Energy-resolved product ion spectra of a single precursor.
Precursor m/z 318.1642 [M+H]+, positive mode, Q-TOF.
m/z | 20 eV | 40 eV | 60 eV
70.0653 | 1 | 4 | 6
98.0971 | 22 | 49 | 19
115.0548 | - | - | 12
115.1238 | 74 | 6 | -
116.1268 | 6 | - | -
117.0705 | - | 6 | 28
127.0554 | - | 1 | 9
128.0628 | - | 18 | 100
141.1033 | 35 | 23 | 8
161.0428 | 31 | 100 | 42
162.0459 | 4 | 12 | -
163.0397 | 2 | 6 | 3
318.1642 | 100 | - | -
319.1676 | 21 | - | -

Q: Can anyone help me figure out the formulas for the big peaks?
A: 161.0428 C10H9S+; 141.1033 C7H13N2O+; 115.1238 C6H15N2+; 98.0971 C6H12N+
Q: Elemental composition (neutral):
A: C17H23N3OS
Q: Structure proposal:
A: c12ccccc1c(C(C)NC(=O)NC1CCN(C)CC1)cs2
